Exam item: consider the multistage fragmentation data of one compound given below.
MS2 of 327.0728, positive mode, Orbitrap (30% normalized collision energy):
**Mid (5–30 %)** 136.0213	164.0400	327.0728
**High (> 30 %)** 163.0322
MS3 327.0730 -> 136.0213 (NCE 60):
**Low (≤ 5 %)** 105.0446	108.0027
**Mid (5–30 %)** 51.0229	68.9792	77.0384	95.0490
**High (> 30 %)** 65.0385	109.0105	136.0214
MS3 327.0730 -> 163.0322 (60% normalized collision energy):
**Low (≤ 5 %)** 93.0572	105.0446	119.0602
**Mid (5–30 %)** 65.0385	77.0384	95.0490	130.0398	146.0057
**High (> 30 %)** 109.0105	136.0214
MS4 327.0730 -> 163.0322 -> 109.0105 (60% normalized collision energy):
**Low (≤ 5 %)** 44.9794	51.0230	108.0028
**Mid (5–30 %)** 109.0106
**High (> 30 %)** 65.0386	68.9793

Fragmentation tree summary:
C16H15N4S2+ -(C9H9N3S)-> C7H6NS+
C16H15N4S2+ -(C8H8N2S)-> C8H7N2S+ -(C2H2N2)-> C6H5S+
Q: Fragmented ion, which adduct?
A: [M+H]+
Q: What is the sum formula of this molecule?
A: C16H14N4S2
Q: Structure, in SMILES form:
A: c1ccc2c(c1)N=C(NNC1=Nc3ccccc3SC1)CS2
